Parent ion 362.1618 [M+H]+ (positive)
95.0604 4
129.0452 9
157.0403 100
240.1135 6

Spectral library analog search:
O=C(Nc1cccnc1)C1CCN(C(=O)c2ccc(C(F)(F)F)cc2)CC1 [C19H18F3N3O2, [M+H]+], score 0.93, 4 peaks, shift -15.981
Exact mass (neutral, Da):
361.1539
Chemical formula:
C20H19N5O2
Main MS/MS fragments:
240.1135 C14H14N3O+; 157.0403 C9H5N2O+; 129.0452 C8H5N2+; 95.0604 C5H7N2+
Which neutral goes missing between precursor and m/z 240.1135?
C6H6N2O
SMILES:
O=C(Nc1ccccn1)C1CCCN(C(=O)c2ccc3nccnc3c2)C1
Instrument:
Bruker timsTOF Pro 2
Collision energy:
40 eV
CCS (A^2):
187.0
